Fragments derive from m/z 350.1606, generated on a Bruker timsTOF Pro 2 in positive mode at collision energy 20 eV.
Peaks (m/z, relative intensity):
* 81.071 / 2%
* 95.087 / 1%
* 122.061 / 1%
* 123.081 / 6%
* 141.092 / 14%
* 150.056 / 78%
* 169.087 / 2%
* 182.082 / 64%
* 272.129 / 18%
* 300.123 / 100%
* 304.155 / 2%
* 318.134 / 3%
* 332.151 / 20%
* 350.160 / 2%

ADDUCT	[M+H]+
NEUTRAL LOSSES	H2O (water) to 332.151; CH4O (methanol) to 318.134
FORMULA	C18H23NO6
NAME	1-({[4-methoxy-2-(methoxycarbonyl)phenyl]carbamoyl}methyl)cyclohexane-1-carboxylic acid
SMILES	COC(=O)c1cc(OC)ccc1NC(=O)CC1(C(=O)O)CCCCC1
